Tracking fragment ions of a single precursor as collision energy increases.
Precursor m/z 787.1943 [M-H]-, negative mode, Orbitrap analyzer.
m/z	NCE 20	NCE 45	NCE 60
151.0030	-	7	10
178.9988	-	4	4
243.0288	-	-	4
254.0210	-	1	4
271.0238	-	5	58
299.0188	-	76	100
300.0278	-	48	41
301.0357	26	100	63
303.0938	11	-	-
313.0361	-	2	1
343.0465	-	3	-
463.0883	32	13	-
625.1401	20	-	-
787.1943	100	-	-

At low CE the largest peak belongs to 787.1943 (C33H39O22-); by high CE, 299.0188 (C15H7O7-) is largest.
1. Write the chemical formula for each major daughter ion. 625.1401 C27H29O17-, 463.0883 C21H19O12-, 301.0357 C15H9O7-, 300.0278 C15H8O7-, 299.0188 C15H7O7-, 271.0238 C14H7O6-, 151.0030 C7H3O4-
2. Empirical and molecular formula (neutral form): C33H40O22
3. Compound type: Flavonoids
4. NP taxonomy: Shikimates and Phenylpropanoids / Flavonoids
5. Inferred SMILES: c12cc(OC3OC(COC4OC(CO)C(O)C(O)C4O)C(O)C(O)C3O)cc(O)c1c(=O)c(OC1OC(CO)C(O)C(O)C1O)c(-c1ccc(O)c(O)c1)o2
6. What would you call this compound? Quercetin 3-O-beta-D-glucose-7-O-beta-D-gentiobioside
